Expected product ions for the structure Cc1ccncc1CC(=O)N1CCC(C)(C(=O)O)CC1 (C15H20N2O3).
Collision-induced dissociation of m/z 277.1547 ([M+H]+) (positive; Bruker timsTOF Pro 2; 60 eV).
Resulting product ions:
{134.0605 0.190 <C8H8NO+>; 107.0733 0.601 <C7H9N+>; 106.0656 1.000 <C7H8N+>; 93.0573 0.069 <C6H7N+>; 92.0500 0.120 <C6H6N+>; 80.0502 0.028 <C5H6N+>; 79.0547 0.141 <C6H7+>; 79.0422 0.029 <C5H5N+>; 78.0344 0.057 <C5H4N+>; 77.0391 0.164 <C6H5+>}
CCS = 169.3
